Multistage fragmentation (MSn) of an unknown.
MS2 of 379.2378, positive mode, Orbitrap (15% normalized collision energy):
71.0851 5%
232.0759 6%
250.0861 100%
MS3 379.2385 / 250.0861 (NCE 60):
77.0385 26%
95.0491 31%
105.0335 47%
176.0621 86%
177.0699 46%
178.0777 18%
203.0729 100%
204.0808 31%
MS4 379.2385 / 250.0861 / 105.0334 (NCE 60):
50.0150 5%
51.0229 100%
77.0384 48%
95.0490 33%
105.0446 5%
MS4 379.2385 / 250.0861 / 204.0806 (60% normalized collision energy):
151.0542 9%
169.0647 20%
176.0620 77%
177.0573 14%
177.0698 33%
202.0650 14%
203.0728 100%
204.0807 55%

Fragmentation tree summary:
C24H31N2O2+, minus C8H19N gives C16H12NO2+, minus CH2O2 gives C15H10N+
- Ion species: [M+NH4]+
- Give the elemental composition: C24H27NO2
- Assigned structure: CCCCC(CC)COC(=O)C(C#N)=C(c1ccccc1)c1ccccc1
- Common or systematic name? Octocrylene
